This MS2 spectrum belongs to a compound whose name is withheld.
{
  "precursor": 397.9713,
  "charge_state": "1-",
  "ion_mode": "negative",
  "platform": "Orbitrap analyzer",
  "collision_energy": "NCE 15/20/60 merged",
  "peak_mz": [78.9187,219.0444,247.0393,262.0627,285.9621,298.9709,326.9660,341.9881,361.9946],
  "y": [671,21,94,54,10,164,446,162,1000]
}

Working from [M+Cl]-: M = 397.9713 - 34.9694 = 363.0019 Da.
Allowing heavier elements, C15H11BrFN3O2 fits at +0.1 ppm (RDBE 11).
With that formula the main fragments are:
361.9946 C15H10BrFN3O2-, loss of hydrogen chloride (ClH)
341.9881 C15H9BrN3O2-, loss of ClFH2
262.0627 C15H8N3O2-, loss of BrClFH3
247.0393 C14H5N3O2-, loss of CH6BrClF
78.9187 Br-, loss of C15H11ClFN3O2; bromide
Interpreted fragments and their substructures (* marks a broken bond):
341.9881 *c1cc(Br)ccc1Nc1ncnc2cc(O)c(OC)cc12
262.0627 *c1ccc(Nc2ncnc3cc(O)c(OC)cc23)c(*)c1
Identified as COc1cc2c(Nc3ccc(Br)cc3F)ncnc2cc1O (molecular formula C15H11BrFN3O2).
